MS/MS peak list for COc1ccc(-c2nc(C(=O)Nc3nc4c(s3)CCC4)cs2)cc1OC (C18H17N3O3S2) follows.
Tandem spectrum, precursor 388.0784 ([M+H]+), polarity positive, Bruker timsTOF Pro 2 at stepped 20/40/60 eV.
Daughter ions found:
{"peakList": {"148.040": 41, "163.063": 165, "169.032": 747, "171.029": 46, "176.071": 517, "205.020": 33, "220.043": 265, "222.052": 50, "248.038": 835, "250.036": 56, "370.068": 70, "388.080": 999}}
Ion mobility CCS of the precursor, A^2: 197.8
